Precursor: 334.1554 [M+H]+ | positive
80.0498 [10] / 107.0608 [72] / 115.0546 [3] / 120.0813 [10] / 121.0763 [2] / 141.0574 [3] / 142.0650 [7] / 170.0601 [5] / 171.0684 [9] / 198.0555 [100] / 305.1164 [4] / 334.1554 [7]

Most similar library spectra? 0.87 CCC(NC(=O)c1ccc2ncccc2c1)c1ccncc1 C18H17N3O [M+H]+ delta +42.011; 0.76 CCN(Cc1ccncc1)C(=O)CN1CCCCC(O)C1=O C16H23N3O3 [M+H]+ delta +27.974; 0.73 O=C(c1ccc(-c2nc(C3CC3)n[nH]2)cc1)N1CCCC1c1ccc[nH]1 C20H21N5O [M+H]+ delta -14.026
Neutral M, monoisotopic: 333.1477
Formulas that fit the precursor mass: C13H19N9S (-0.9 ppm), C20H19N3O2 (+1.2 ppm), C10H20FN9OS (-4.3 ppm), C15H25FNO4P (-7.2 ppm), C18H18F3N3 (+8.5 ppm); 48 CHNOPSFCl formulas within 10 ppm
What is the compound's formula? C20H19N3O2
The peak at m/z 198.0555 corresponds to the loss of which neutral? C8H12N2
Inferred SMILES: n1cccc(Oc2ccc(C(=O)NC(CC)c3ccncc3)cc2)c1
Which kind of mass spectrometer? Bruker timsTOF Pro 2
CE: 40 eV
CCS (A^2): 194.6
